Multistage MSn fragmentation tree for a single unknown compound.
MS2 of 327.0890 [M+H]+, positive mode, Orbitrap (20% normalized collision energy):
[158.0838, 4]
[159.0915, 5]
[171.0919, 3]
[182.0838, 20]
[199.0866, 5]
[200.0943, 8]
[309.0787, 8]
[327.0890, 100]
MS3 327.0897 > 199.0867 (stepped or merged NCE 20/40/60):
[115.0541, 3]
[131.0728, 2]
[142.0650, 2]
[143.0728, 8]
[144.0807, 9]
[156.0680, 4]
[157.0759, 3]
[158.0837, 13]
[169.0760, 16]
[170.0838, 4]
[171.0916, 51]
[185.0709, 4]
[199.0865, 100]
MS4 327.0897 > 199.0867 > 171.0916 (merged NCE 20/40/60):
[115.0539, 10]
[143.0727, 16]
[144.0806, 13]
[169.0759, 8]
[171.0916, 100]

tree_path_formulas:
C18H16ClN2O2+ -(C6H5ClO)-> C12H11N2O+ -(CO)-> C11H11N2+
Q: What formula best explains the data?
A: C18H15ClN2O2
Q: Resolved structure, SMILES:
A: Cc1ccc2cccc(NC(=O)COc3ccccc3Cl)c2n1
